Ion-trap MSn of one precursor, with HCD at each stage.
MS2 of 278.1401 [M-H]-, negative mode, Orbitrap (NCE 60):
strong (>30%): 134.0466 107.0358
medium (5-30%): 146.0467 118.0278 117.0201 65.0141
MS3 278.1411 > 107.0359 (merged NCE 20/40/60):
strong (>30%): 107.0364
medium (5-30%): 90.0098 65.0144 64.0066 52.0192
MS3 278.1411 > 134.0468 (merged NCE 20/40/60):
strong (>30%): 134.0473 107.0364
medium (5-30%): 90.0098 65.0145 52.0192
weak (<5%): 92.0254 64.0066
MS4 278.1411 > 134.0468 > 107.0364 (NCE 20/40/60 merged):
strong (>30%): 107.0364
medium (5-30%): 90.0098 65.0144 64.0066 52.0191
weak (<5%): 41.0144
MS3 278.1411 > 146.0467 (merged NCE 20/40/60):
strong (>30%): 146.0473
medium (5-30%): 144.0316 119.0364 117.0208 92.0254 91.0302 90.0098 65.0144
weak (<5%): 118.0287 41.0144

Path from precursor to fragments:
C16H16N5- -(C11H12)-> C5H4N5- -(CHN)-> C4H3N4-
C16H16N5- -(C10H12)-> C6H4N5-
1. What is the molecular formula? C16H17N5
2. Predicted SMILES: c1ccc2c(c1)CCCC2CNc1ncnc2[nH]ncc12
